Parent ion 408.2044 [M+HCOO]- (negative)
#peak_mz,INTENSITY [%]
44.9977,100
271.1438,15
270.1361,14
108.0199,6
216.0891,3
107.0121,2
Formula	C21H25N5O
Fragments	270.1361 C14H16N5O-; 108.0199 C4H2N3O-
Smiles	Cn1cc(C(=O)Nc2cnn(Cc3ccccc3)c2)c(C2CCCCC2)n1
Instrument	Orbitrap ID-X
Collision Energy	NCE 60
